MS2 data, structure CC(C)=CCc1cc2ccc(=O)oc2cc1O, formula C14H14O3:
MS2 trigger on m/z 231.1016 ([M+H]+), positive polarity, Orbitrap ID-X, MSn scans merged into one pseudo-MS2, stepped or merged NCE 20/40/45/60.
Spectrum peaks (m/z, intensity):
> 30 %: 91.054, 175.039, 231.102
5–30 %: 51.023, 65.039, 68.997, 77.039, 95.049, 103.054, 119.049, 147.044, 176.047
≤ 5 %: 79.054, 107.049, 128.062, 148.052, 171.081
